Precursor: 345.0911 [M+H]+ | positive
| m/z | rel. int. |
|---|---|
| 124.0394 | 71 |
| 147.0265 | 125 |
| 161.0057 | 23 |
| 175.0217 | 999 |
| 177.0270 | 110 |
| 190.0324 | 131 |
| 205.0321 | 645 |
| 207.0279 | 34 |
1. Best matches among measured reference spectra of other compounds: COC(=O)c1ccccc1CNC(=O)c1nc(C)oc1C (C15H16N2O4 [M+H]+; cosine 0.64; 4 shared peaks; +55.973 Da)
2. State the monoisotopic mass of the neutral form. 344.0831
3. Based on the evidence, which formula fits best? C17H16N2O4S
4. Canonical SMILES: COC(=O)c1sc2ccccc2c1CNC(=O)Cc1cc(C)on1
5. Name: methyl 3-{[2-(5-methyl-1,2-oxazol-3-yl)acetamido]methyl}-1-benzothiophene-2-carboxylate
6. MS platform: Bruker timsTOF Pro 2
7. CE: 40 eV
8. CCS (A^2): 176.6
